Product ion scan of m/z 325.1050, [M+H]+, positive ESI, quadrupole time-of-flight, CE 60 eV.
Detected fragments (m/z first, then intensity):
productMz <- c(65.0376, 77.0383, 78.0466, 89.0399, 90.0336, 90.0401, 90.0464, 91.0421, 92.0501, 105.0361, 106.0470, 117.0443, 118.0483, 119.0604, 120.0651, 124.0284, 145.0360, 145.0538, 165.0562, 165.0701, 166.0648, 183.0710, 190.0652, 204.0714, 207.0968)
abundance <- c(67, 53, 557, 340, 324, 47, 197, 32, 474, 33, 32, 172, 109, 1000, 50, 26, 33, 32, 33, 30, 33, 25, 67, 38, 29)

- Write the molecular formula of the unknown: C15H12N6O3
- Suggested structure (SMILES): O=C(NCc1ccc([N+](=O)[O-])cc1)c1cccc(-n2cnnn2)c1
- Molecule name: N-[(4-nitrophenyl)methyl]-3-(1H-1,2,3,4-tetrazol-1-yl)benzamide
